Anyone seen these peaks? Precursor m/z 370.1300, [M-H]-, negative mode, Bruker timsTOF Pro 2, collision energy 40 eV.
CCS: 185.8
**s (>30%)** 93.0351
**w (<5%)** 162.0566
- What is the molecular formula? C20H21NO6
- What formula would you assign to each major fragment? 162.0566 C9H8NO2-; 93.0351 C6H5O-
- double_bond_equivalents: 11
- Please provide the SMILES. O=C(O)C1CN(C(=O)c2ccccc2OCCOc2ccccc2)CCO1
